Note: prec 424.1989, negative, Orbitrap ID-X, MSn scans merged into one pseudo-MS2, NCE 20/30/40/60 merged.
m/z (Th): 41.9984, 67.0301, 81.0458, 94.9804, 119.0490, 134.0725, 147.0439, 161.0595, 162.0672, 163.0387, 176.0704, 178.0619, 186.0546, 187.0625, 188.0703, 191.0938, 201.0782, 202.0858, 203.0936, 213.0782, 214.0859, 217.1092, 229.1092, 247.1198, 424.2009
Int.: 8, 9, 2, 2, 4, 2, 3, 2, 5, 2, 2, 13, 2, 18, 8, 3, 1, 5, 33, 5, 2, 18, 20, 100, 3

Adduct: [M-H]-
Formula: C22H27N5O4
Fragments: 247.1198 C12H15N4O2-; 229.1092 C12H13N4O-; 217.1092 C11H13N4O-; 203.0936 C10H11N4O-; 187.0625 C9H7N4O-
Diagnostic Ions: 41.9984 = cyanate
Smiles: CCOc1ccc(NC(=O)Cn2c(N3CCOCC3)nc3cc(C)n(C)c3c2=O)cc1
Name: 2-[5,6-DIMETHYL-2-(MORPHOLIN-4-YL)-4-OXO-3H,4H,5H-PYRROLO[3,2-D]PYRIMIDIN-3-YL]-N-(4-ETHOXYPHENYL)ACETAMIDE
